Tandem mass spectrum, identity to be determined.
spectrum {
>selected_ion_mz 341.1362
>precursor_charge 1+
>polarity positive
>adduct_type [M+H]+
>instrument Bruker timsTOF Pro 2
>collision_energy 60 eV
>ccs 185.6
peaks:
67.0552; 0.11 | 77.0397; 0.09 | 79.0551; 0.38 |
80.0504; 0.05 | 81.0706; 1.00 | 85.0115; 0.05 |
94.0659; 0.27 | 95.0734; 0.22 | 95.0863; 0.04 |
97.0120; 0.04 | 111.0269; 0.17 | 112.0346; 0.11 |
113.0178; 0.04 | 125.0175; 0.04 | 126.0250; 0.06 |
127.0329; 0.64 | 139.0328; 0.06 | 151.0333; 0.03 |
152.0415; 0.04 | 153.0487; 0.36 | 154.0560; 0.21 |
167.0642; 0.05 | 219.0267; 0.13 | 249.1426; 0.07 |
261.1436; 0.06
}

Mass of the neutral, [M+H]+ basis: 341.1362 - 1.0073 = 340.1289 Da
Even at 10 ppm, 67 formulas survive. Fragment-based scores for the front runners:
C11H19F3N6OS -1.2 ppm, 100%
C14H18F2N6S +2.2 ppm, 97%
C16H24N2O2S2 +3.0 ppm, 100%
C12H20F3N4O2P +3.9 ppm, 98%
C11H16F4N6O2 +5.4 ppm, 97%
Fragment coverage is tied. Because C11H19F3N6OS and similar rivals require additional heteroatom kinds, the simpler C16H24N2O2S2 is chosen (+3.0 ppm; RDBE 6).
MS2 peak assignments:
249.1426 C14H21N2S+, loss of C2H4O2S
154.0560 C7H10N2S+, loss of C9H15O2S
153.0487 C7H9N2S+, loss of C9H16O2S
127.0329 C5H7N2S+, loss of C11H18O2S
81.0706 C6H9+, loss of C10H16N2O2S2
79.0551 C6H7+, loss of C10H18N2O2S2
67.0552 C5H7+, loss of C11H18N2O2S2
Assign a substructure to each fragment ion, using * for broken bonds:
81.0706 *C1CCC(*)CC1
79.0551 *C1CCC(*)CC1
Answer: 3-{2-[({bicyclo[2.2.2]octan-2-yl}methyl)amino]-1,3-thiazol-4-yl}-1lambda6-thiolane-1,1-dione; C16H24N2O2S2; c1(C2CCS(=O)(=O)C2)csc(NCC2CC3CCC2CC3)n1
Remember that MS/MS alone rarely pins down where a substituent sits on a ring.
